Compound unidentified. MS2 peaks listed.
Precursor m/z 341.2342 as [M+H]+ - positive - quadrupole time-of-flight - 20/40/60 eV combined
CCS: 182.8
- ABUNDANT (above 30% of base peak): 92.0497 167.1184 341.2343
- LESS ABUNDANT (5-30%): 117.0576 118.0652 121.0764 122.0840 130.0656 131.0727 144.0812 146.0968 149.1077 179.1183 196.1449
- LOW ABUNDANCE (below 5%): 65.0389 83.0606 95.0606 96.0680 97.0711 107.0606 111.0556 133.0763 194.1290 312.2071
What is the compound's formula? C20H28N4O
Best-matching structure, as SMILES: Cn1ccnc1C1OCCCC1CNC(c1cccnc1)C1CCC1
